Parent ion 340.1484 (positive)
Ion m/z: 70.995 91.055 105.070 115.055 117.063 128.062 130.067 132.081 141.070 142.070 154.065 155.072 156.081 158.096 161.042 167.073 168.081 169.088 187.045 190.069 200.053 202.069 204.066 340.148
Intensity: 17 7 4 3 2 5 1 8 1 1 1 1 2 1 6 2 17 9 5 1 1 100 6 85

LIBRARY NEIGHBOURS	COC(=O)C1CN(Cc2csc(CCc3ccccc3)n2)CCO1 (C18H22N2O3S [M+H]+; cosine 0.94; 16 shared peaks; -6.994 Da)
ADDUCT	[M+H]+
FORMULA	C19H21N3OS
FRAGMENTS	202.069 C12H12NS+, 187.045 C11H9NS+, 105.070 C8H9+, 91.055 C7H7+
SMILES	s1cc(CNC(=O)C2(C#N)CCCC2)nc1CCc1ccccc1
INSTRUMENT	Bruker timsTOF Pro 2
COLLISION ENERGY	stepped 20/40/60 eV
CCS	182.6
